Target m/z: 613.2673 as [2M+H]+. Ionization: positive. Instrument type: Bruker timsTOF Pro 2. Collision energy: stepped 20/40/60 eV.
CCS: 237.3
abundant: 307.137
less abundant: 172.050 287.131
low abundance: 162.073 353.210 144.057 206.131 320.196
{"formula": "C15H16F2N4O", "fragments": "287.131 C15H16FN4O+", "rdbe": "9", "groups": "amide; benzene ring; piperidine", "smiles": "c1(C(=O)N2CCC(F)(F)C(C)C2)cccc(-c2ncn[nH]2)c1"}
